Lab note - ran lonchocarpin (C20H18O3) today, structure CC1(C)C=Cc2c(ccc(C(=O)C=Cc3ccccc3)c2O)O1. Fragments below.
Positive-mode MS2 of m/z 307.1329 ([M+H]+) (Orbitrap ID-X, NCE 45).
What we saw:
moz <- c(103.054, 129.070, 131.049, 147.080, 149.024, 151.039, 161.023, 161.060, 163.039, 175.039, 175.075, 185.060, 203.070)
rel <- c(11, 2, 25, 6, 6, 2, 18, 8, 4, 3, 5, 9, 100)
